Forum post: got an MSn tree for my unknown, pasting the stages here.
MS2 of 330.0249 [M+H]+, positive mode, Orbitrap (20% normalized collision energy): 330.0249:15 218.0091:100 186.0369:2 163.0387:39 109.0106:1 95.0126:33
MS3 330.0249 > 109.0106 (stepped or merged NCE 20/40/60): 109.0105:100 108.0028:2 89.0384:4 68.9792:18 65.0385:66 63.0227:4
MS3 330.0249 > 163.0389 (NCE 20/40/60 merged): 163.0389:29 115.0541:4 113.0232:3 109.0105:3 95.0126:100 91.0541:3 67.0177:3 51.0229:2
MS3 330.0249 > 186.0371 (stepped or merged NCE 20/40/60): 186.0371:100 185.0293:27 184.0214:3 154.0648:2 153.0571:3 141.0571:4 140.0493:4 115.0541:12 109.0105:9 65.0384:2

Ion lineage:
C16H12NO3S2+ -(C7H5NS2)-> C9H7O3+
Question: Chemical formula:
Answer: C16H11NO3S2
Question: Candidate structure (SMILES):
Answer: O=C(OCC#CCSc1nc2ccccc2s1)c1ccco1
Question: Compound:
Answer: 4-(1,3-benzothiazol-2-ylsulfanyl)-2-butynyl 2-furoate
